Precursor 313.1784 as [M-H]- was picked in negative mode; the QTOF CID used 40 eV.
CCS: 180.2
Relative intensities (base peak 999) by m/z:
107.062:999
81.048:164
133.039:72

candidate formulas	C16H22N6O (+0.5 ppm), C15H26F4O2 (-3.9 ppm), C11H22F4N6 (+4.7 ppm), C15H27ClN4O (-5.3 ppm); 22 CHNOPSFCl formulas within 10 ppm
formula	C16H22N6O
fragments	133.039 C7H5N2O-; 107.062 C6H7N2-; 81.048 C4H5N2-
groups	tertiary amine; urea; pyridine; piperazine; imidazole
smiles	CN1CCN(C(=O)Nc2ccnc(C)c2)CC1c1nccn1C
